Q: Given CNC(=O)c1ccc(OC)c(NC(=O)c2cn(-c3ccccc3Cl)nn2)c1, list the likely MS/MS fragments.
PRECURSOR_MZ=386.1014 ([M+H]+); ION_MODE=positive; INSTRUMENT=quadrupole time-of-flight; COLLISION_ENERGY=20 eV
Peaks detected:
Large (above 30% of base peak):
327.0540; 355.0600 [C17H12ClN4O3+]
Medium (5-30%):
164.0712 [C9H10NO2+]; 178.0060; 207.0775; 273.0796; 299.0588; 301.0746; 343.0722
Small (below 5%):
179.0819 [C9H11N2O2+]; 330.1010; 340.0850; 386.1023 [C18H17ClN5O3+]
